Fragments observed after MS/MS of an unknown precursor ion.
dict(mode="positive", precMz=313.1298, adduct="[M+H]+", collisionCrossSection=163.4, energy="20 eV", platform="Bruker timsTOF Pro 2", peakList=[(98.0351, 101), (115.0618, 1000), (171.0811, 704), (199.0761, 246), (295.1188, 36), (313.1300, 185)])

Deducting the [M+H]+ adduct from the precursor gives 313.1298 - 1.0073 = 312.1225 Da.
Neutral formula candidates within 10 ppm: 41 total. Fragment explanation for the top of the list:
C16H16N4O3 +0.9 ppm, 100%
C9H16N10OS -1.3 ppm, 100%
C12H12N10O +9.5 ppm, 100%
Spectrum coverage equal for C16H16N4O3 and C12H12N10O. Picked C16H16N4O3, +0.9 ppm, RDBE 11.
Working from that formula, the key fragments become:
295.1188 C16H15N4O2+, loss of water (H2O)
199.0761 C13H11O2+, loss of C3H6N4O
171.0811 C12H11O+, loss of C4H6N4O2
115.0618 C3H7N4O+, loss of C13H10O2
98.0351 C3H4N3O+, loss of C13H13NO2
Portions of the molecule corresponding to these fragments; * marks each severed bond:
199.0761 *C(=O)Cc1cccc2ccc(OC)cc12
171.0811 *Cc1cccc2ccc(OC)cc12
115.0618 *NCc1n[nH]c(=O)[nH]1
98.0351 *Cc1n[nH]c(=O)[nH]1
Identified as COc1ccc2cccc(CC(=O)NCc3n[nH]c(=O)[nH]3)c2c1 (molecular formula C16H16N4O3).
